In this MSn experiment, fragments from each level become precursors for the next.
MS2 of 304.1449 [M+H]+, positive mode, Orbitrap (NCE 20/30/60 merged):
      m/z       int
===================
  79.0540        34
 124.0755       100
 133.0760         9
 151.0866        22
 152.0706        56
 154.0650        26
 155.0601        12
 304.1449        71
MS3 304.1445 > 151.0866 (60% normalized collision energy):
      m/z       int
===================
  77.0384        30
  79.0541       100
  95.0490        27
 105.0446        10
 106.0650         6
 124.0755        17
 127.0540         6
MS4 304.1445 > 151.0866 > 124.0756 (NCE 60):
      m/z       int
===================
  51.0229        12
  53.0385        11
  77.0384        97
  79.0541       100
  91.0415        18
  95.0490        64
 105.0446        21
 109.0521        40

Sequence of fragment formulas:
C19H18N3O+ -(C11H7N)-> C8H11N2O+ -(CHN)-> C7H10NO+
Formula:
C19H17N3O
In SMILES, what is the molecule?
CCc1ccc(C(=O)NN=Cc2cccc3ccccc23)nc1
